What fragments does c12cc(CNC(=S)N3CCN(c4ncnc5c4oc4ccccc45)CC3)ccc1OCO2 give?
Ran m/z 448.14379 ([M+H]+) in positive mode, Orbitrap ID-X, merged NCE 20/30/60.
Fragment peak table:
135.04409 (999) [C8H7O2+], 171.05563 (74) [C10H7N2O+], 185.07129 (53), 186.06657 (68) [C10H8N3O+], 212.08227 (261) [C12H10N3O+], 255.12447 (589) [C14H15N4O+], 297.08104 (40) [C15H13N4OS+], 448.14362 (70) [C23H22N5O3S+]
